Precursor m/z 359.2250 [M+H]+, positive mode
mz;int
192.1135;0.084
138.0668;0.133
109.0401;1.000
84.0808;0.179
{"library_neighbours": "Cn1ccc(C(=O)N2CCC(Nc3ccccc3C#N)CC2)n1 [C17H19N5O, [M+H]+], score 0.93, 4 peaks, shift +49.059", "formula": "C20H27FN4O", "precursor_ion": "C20H28FN4O+", "fragments": "192.1135 C10H14N3O+, 138.0668 C6H8N3O+, 109.0401 C5H5N2O+, 84.0808 C5H10N+", "diagnostic_ions": "84.0808 = tetrahydropyridinium (piperidine type)", "groups": "amide, aniline nitrogen, benzene ring, piperidine, pyrazole, aryl fluoride", "smiles": "Cc1cc(C(=O)N2CCC(Nc3ccccc3F)CC2)nn1C(C)(C)C", "instrument": "Bruker timsTOF Pro 2", "collision_energy": "40 eV", "ccs": "194.8"}
